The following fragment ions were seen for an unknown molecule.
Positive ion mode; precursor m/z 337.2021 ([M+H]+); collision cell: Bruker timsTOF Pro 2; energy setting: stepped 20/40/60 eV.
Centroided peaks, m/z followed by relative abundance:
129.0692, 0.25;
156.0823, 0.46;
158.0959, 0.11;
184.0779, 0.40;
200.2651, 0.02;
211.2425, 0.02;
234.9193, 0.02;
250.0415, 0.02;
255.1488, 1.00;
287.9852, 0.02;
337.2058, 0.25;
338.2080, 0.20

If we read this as [M+H]+, the neutral should be 337.2021 - 1.0073 = 336.1948 Da.
Elemental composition C20H24N4O (-0.6 ppm, RDBE 11), picked from 24 formulas within 10 ppm.
Fragment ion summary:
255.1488 C16H19N2O+, loss of C4H6N2
158.0959 C11H12N+, loss of C9H13N3O
156.0823 C11H10N+, loss of C9H15N3O
Formula C20H24N4O - structure Cc1ccc2nc(C)c(C(=O)NCC(C)Cn3ccnc3C)cc2c1.
